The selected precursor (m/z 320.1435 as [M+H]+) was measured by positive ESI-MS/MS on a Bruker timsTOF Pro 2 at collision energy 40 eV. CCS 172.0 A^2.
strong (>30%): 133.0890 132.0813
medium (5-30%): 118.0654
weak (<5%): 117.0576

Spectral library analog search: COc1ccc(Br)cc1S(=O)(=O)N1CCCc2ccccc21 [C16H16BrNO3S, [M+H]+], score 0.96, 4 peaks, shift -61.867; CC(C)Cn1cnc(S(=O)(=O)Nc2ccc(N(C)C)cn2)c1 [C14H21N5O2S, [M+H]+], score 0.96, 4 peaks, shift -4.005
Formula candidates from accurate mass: C12H24ClF2NO4 (+0.1 ppm), C16H21N3O2S (+2.4 ppm), C11H22ClN7S (+5.1 ppm); 43 CHNOPSFCl formulas within 10 ppm
Write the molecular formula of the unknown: C16H21N3O2S
Fragment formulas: 133.0890 C9H11N+, 132.0813 C9H10N+, 118.0654 C8H8N+, 117.0576 C8H7N+
Please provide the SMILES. Cc1cccc2c1N(S(=O)(=O)c1cn(CC(C)C)cn1)CC2
